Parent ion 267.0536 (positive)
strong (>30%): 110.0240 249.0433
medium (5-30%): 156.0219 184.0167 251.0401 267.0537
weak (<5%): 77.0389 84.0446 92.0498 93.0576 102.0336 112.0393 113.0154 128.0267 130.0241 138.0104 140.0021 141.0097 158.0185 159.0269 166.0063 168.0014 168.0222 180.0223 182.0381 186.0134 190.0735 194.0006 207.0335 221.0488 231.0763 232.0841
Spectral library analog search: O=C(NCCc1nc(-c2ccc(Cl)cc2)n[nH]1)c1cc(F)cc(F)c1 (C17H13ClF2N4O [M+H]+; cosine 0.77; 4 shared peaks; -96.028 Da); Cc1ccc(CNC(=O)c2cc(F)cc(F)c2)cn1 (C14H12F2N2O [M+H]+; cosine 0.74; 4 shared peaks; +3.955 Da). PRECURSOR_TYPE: [M+H]+. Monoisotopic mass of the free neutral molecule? 266.0458. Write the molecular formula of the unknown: C12H11ClN2O3. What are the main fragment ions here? 249.0433 C12H10ClN2O2+, 184.0167 C8H7ClNO2+, 156.0219 C7H7ClNO+, 110.0240 C5H4NO2+, 93.0576 C6H7N+. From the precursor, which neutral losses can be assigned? H2O (water) to 249.0433. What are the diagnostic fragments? 77.0389 = phenyl. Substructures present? amide; phenol; benzene ring; aryl chloride. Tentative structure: Cc1cc(C(=O)Nc2cc(Cl)cc(C)c2O)no1. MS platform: Bruker timsTOF Pro 2. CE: 20/40/60 eV combined. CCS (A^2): 156.0.
